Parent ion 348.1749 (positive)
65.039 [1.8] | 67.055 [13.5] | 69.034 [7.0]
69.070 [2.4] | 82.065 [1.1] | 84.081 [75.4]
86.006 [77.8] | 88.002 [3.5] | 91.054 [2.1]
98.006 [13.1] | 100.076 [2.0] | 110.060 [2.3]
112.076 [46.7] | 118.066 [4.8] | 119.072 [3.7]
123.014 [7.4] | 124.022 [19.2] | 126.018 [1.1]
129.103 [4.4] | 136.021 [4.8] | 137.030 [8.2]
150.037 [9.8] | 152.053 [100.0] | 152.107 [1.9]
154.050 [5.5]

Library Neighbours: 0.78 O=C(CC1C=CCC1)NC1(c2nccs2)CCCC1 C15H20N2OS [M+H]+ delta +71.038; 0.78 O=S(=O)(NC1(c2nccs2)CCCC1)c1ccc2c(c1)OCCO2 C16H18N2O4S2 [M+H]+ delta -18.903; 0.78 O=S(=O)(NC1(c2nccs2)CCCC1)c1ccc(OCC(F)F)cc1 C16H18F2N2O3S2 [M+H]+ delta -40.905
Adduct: [M+H]+
Formula: C18H25N3O2S
Diagnostic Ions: 84.081 = tetrahydropyridinium (piperidine type)
Smiles: O=C(NC1(c2nccs2)CCCC1)C1CCCN(C(=O)C2CC2)C1
Name: 1-cyclopropanecarbonyl-N-[1-(1,3-thiazol-2-yl)cyclopentyl]piperidine-3-carboxamide
Instrument: Bruker timsTOF Pro 2
Collision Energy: 60 eV
Ccs: 176.9
